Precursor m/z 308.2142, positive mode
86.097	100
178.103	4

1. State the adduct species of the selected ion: [M+H]+
2. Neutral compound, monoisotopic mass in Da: 307.2060
3. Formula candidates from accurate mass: C17H26FN3O (+3.0 ppm), C20H25N3 (+6.8 ppm), C12H29N5O2S (+8.9 ppm); 11 CHNOPSFCl formulas within 10 ppm
4. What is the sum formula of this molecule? C17H26FN3O
5. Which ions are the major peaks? 178.103 C11H13FN+; 86.097 C5H12N+
6. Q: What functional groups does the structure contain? amide, tertiary amine, aniline nitrogen, benzene ring, piperidine, aryl fluoride
7. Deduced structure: CCN(CC)CC(=O)NC1CCN(c2cccc(F)c2)CC1
8. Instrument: Bruker timsTOF Pro 2
9. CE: 40 eV
10. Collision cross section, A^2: 181.0
